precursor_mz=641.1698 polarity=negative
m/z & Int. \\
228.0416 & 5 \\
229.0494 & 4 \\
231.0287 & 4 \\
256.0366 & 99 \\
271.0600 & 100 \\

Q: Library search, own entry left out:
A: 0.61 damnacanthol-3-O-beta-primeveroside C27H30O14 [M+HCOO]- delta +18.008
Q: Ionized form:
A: [M+HCOO]-
Q: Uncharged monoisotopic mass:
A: 596.1741
Q: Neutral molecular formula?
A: C27H32O15
Q: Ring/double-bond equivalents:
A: 12
Q: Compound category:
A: Naphthopyrans
Q: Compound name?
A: Isorubrofusarin-6-O-|A-gentiobioside
Q: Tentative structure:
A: COc1cc(OC2OC(COC3OC(CO)C(O)C(O)C3O)C(O)C(O)C2O)c2c(c1)cc(O)c1c(=O)cc(C)oc12
Q: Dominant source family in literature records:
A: Fabaceae
Q: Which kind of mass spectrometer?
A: Orbitrap ID-X
Q: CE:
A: NCE 60%
